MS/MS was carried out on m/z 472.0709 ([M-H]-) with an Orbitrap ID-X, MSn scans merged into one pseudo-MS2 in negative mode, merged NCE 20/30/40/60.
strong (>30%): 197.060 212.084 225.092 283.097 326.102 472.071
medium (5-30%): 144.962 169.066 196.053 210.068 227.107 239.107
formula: C24H21Cl2NO5
smiles: c1(OC)cccc(OC)c1-c1ccc(CC(NC(=O)c2c(Cl)cccc2Cl)C(=O)O)cc1
